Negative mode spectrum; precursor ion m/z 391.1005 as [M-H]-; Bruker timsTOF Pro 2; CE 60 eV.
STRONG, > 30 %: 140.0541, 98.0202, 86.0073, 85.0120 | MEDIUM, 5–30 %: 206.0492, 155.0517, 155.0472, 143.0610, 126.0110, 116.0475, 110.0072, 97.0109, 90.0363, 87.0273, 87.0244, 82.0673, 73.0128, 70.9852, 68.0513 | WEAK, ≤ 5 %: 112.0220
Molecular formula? C18H21ClN4O2S
Any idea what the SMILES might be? Cc1cc(NC(=O)N2CCC3CCC(C2)S3=O)nn1-c1cccc(Cl)c1
